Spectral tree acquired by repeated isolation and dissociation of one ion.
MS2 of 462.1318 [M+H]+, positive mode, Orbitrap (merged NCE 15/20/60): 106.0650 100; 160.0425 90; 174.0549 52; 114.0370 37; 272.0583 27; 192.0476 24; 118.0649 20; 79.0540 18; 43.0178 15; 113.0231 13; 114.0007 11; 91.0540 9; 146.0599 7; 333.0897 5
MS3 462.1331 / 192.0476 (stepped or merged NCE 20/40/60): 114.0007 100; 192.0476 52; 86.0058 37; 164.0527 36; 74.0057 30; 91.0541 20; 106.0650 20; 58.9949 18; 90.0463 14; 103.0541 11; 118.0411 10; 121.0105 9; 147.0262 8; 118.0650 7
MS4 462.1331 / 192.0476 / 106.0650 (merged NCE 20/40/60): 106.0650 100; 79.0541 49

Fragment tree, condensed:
C21H24N3O7S+, minus C11H14N2O6 gives C10H10NOS+, minus C3H2OS gives C7H8N+
{"formula": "C21H23N3O7S", "class": "Lactams / Beta lactams", "name": "Lenampicillin", "smiles": "Cc1oc(=O)oc1COC(=O)C1N2C(=O)C(NC(=O)C(N)c3ccccc3)C2SC1(C)C"}
